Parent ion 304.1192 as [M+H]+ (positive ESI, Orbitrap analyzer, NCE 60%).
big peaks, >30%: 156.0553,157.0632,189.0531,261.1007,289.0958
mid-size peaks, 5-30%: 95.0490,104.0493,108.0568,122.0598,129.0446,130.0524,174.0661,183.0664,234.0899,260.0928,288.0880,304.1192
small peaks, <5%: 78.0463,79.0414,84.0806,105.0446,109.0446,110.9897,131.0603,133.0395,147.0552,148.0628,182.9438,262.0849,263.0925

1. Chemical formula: C17H13N5O
2. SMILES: n12nc(-c3ccc(OC)cc3)nc1nccc2-c1cccnc1
